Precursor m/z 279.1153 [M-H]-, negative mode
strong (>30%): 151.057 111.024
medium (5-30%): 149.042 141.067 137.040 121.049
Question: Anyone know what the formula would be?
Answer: C14H17FN2O3
Question: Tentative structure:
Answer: c1c(F)ccc2oc(C(C)NC(=O)NCCO)c(C)c12
Question: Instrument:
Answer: Bruker timsTOF Pro 2
Question: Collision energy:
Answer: 60 eV
Question: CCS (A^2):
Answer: 160.0
